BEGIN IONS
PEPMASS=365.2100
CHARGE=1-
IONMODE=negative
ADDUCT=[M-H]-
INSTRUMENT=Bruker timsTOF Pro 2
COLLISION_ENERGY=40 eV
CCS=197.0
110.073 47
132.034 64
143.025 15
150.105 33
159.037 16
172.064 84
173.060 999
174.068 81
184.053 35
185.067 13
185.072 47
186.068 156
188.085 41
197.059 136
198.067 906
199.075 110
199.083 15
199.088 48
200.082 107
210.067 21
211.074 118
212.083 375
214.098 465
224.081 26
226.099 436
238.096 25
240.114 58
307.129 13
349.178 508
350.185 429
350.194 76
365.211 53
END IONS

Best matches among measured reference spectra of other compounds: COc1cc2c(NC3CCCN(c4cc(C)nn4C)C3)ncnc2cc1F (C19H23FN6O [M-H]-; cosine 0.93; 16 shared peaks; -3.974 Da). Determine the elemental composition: C20H26N6O. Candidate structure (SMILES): COc1ccc2nc(C)nc(NC3CCCN(c4cc(C)nn4C)C3)c2c1.
